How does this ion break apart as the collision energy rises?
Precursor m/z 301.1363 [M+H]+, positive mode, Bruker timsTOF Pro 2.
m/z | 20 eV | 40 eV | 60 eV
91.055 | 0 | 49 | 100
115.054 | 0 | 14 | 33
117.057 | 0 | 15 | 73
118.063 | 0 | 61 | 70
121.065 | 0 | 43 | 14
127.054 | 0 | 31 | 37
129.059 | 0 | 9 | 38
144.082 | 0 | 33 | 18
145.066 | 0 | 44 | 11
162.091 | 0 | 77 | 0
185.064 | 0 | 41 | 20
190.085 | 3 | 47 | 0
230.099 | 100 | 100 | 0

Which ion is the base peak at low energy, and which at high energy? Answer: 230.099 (C11H14F2NO2+) and 91.055 (C7H7+), respectively.
fragments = 230.099 C11H14F2NO2+, 190.085 C11H12NO2+, 185.064 C9H9F2NO+, 162.091 C10H12NO+, 127.054 C10H7+, 121.065 C8H9O+, 115.054 C9H7+, 91.055 C7H7+
formula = C14H18F2N2O3
smiles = CC(N)C(=O)N1CCOC(c2cccc(OC(F)F)c2)C1
